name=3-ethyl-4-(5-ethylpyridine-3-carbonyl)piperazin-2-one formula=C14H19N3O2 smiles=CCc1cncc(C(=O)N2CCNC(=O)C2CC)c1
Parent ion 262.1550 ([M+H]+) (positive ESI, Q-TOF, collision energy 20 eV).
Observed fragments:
strong (>30%): 177.103 [C10H13N2O+] 234.161 [C13H20N3O+] 262.156 [C14H20N3O2+]
medium (5-30%): 134.061 [C8H8NO+]
weak (<5%): 136.077 [C8H10NO+] 216.151 [C13H18N3+]
Collision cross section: 165.7
